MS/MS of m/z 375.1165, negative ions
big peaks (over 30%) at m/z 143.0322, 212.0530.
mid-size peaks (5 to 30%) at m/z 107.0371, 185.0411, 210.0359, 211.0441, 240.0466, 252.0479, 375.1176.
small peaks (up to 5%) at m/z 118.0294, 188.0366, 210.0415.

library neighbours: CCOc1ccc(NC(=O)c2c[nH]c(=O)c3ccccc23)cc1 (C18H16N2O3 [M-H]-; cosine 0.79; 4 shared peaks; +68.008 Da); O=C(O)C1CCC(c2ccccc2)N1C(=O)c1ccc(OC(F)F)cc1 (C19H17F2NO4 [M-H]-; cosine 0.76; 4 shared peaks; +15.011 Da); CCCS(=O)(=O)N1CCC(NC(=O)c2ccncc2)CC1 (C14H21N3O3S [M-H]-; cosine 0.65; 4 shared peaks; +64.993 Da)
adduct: [M-H]-
neutral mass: 376.1235
candidate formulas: C19H18F2N2O4 (+0.8 ppm), C14H27ClFO6P (+5.3 ppm), C17H18ClFN6O (+6.1 ppm), C12H18ClF5N6 (+9.6 ppm); 131 CHNOPSFCl formulas within 10 ppm
formula: C19H18F2N2O4
fragments: 252.0479 C12H8F2NO3-; 212.0530 C10H8F2NO2-; 143.0322 C7H5F2O-
rdbe: 11
smiles: COc1ccccc1N1CCC(NC(=O)c2ccc(OC(F)F)cc2)C1=O
name: 4-(difluoromethoxy)-N-[1-(2-methoxyphenyl)-2-oxopyrrolidin-3-yl]benzamide
instrument: Bruker timsTOF Pro 2
collision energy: 40 eV
ccs: 191.0
